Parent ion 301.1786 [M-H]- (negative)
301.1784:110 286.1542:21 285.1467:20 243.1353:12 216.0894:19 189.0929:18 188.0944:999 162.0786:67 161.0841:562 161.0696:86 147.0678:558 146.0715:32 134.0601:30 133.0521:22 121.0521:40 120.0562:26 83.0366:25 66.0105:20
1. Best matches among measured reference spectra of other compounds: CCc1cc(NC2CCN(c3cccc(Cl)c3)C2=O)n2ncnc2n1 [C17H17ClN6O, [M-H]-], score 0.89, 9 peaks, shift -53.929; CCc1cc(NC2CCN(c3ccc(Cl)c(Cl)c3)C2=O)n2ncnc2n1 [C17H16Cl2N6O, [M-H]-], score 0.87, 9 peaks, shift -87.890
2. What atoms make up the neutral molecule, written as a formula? C15H22N6O
3. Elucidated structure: CCc1cc(NC(C)C(=O)N2CCCCC2)n2ncnc2n1
4. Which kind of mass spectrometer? Bruker timsTOF Pro 2
5. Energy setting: 40 eV
6. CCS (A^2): 174.6
